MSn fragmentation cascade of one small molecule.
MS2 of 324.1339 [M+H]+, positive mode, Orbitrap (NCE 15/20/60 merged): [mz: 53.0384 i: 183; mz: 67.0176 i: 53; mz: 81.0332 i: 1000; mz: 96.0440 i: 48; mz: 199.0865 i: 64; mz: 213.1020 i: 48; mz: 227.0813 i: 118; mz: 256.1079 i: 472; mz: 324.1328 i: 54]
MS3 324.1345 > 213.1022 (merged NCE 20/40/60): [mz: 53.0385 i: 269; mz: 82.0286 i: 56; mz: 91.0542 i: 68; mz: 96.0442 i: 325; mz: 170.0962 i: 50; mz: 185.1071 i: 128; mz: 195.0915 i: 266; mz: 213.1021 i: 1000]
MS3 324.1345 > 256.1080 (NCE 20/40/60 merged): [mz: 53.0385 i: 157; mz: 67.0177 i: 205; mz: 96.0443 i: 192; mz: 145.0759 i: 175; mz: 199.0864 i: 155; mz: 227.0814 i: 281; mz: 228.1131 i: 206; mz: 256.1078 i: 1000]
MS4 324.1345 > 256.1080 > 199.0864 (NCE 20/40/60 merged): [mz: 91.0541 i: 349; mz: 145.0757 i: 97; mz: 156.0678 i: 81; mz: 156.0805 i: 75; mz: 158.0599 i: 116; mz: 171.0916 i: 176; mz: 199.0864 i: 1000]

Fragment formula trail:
C18H18N3O3+ -(C5H5NO2)-> C13H13N2O+
C18H18N3O3+ -(C4H4O)-> C14H14N3O2+ -(C2H3NO)-> C12H11N2O+
Q: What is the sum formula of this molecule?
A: C18H17N3O3
Q: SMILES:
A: Cc1ccc(-c2noc(C3CC(=O)N(Cc4ccco4)C3)n2)cc1
